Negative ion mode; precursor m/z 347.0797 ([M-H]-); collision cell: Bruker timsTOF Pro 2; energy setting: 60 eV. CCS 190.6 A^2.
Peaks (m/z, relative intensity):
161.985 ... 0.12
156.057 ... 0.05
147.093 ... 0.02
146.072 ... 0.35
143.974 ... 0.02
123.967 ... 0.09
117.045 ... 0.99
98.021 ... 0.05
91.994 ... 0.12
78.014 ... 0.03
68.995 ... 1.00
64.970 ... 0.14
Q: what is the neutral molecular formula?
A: C13H15F3N4O2S
Q: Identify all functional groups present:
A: sulfonamide; benzene ring; imidazole; trifluoromethyl
Q: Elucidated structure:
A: O=S(=O)(NCc1nc2ccccc2n1C1CC1)NCC(F)(F)F
